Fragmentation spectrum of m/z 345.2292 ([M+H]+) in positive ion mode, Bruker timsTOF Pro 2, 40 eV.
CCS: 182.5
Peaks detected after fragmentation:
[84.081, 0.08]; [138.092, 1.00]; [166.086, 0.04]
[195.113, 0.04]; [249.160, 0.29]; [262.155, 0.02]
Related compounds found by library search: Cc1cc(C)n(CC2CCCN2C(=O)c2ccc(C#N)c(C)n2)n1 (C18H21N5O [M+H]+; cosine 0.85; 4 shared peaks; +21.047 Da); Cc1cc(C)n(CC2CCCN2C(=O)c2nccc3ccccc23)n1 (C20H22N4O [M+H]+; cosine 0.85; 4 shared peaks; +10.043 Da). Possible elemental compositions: C16H29FN4O3 (-1.3 ppm), C19H28N4O2 (+2.0 ppm), C9H26F2N10O2 (+3.2 ppm), C14H29ClN8 (+4.5 ppm), C12H25FN10O (+6.5 ppm); 24 CHNOPSFCl formulas within 10 ppm. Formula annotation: C19H28N4O2. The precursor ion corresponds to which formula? C19H29N4O2+. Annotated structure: Cc1cc(C)n(CC2CCCN2C(=O)C2CC(=O)N(CC3CC3)C2)n1. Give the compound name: 1-(cyclopropylmethyl)-4-{2-[(3,5-dimethyl-1H-pyrazol-1-yl)methyl]pyrrolidine-1-carbonyl}pyrrolidin-2-one.
